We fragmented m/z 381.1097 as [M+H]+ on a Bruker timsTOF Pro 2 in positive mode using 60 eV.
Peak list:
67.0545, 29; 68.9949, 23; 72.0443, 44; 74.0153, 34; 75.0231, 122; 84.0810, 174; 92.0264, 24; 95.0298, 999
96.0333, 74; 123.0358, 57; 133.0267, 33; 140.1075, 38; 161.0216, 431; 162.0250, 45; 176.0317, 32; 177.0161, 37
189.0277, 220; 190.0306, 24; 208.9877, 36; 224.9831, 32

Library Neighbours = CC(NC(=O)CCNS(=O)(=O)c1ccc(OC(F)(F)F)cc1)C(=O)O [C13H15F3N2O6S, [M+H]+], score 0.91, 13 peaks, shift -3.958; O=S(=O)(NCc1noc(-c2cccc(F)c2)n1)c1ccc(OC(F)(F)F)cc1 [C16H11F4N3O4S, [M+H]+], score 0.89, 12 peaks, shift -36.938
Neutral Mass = 380.1018
Candidate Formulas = C15H19F3N2O4S (+1.7 ppm), C15H16F4N2O5 (+7.6 ppm), C10H18Cl2N10O2 (+8.7 ppm), C14H21ClN2O8 (+9.9 ppm); 165 CHNOPSFCl formulas within 10 ppm
Formula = C15H19F3N2O4S
Fragments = 161.0216 C7H4F3O+; 84.0810 C5H10N+; 75.0231 C6H3+
Smiles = CCNC(=O)C1(NS(=O)(=O)c2ccc(OC(F)(F)F)cc2)CCCC1
